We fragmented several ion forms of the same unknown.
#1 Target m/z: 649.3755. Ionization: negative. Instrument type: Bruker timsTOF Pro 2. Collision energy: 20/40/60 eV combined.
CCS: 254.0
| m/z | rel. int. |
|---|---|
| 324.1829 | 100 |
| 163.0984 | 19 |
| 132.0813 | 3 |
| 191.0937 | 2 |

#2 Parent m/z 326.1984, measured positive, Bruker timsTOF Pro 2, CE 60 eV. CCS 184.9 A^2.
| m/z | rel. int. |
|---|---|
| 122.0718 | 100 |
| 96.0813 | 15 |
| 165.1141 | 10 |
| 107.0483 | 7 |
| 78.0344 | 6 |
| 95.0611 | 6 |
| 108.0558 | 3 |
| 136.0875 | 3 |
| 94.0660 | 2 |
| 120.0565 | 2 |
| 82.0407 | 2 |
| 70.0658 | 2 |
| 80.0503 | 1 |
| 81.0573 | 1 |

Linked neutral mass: 325.1914 from 649.3755 as [2M-H]-; 325.1911 from 326.1984 as [M+H]+
1. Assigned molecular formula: C18H23N5O
2. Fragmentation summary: from the [2M-H]- precursor, 324.1829 C18H22N5O-, 163.0984 C8H11N4-
3. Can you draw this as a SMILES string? CC1Cc2ccccc2N1C(=O)CN1CCC(c2nnc[nH]2)CC1
4. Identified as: 1-(2-methyl-2,3-dihydro-1H-indol-1-yl)-2-[4-(4H-1,2,4-triazol-3-yl)piperidin-1-yl]ethan-1-one
